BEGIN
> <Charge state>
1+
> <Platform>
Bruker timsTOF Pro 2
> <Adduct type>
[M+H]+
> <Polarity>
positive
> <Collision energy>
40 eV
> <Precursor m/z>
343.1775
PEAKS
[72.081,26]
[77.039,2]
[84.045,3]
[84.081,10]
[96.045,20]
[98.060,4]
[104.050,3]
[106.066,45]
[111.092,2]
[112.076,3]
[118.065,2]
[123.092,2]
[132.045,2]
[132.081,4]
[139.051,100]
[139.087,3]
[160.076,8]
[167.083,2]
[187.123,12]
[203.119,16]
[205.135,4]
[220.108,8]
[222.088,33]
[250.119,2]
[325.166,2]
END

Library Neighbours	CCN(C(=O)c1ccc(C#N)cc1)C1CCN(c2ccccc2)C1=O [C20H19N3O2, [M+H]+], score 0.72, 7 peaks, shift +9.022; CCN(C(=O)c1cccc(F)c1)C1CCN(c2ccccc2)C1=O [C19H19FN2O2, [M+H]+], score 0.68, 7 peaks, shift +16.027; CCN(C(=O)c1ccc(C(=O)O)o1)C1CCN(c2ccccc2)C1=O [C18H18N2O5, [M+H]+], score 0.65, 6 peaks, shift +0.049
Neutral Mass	342.1692
Formula	C18H22N4O3
Smiles	CCN(C(=O)NCc1cc(C)on1)C1CCN(c2ccccc2)C1=O
Name	3-ethyl-1-[(5-methyl-1,2-oxazol-3-yl)methyl]-3-(2-oxo-1-phenylpyrrolidin-3-yl)urea
